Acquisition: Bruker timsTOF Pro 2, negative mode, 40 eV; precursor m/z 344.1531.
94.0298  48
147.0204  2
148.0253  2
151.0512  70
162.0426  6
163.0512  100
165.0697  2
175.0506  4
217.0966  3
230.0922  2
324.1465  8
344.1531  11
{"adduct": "[M-H]-", "formula": "C17H20FN5O2", "precursor_ion": "C17H19FN5O2-", "fragments": "324.1465 C17H18N5O2-, 217.0966 C12H13N2O2-, 175.0506 C9H7N2O2-, 163.0512 C8H7N2O2-, 151.0512 C7H7N2O2-, 94.0298 C5H4NO-", "neutral_losses": "FH (hydrogen fluoride) to 324.1465", "groups": "amide; tertiary amine; pyridine; pyrrolidine; pyrimidine", "smiles": "C(C1CC(F)CN1Cc1cncnc1)N(C)C(=O)c1cncc(O)c1"}
